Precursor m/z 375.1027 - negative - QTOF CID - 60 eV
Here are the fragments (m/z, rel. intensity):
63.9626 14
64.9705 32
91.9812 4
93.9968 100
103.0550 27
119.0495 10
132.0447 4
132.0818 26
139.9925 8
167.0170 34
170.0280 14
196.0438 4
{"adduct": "[M-H]-", "candidate_formulas": "C17H18FN4O3P (-0.2 ppm), C18H20N2O5S (+1.8 ppm), C15H27ClF2O2S2 (-2.5 ppm), C19H13FN6O2 (+4.2 ppm), C12H21N6O4PS (+4.6 ppm); 137 CHNOPSFCl formulas within 10 ppm", "formula": "C18H20N2O5S", "precursor_ion": "C18H19N2O5S-", "fragments": "167.0170 C8H7O2S-, 132.0818 C9H10N-, 103.0550 C8H7-, 93.9968 CH4NO2S-, 64.9705 HO2S-", "groups": "carboxylic acid, amide, sulfonamide, benzene ring", "smiles": "CNS(=O)(=O)c1ccc(CCC(=O)NCc2ccc(C(=O)O)cc2)cc1"}
